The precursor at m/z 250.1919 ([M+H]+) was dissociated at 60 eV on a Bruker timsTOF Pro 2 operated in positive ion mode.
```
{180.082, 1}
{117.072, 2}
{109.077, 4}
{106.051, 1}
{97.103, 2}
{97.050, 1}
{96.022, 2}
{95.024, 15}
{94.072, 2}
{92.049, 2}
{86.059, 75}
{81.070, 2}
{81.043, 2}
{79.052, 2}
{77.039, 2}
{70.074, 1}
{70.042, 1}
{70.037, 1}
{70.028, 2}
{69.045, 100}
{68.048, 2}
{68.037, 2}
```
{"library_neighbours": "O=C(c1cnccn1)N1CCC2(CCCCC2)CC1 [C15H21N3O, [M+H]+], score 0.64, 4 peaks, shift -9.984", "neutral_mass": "249.1841", "candidate_formulas": "C14H23N3O (+2.1 ppm), C11H24FN3O2 (-2.5 ppm), C12H28NO2P (-4.6 ppm), C13H28ClNO (-5.3 ppm), C7H20FN9 (+8.2 ppm)", "formula": "C14H23N3O", "precursor_ion": "C14H24N3O+", "fragments": "109.077 C6H9N2+; 86.059 C4H8NO+; 69.045 C3H5N2+", "rdbe": "5", "smiles": "CCC1(CNC(=O)C(C)Cn2ccnc2)CCC1"}
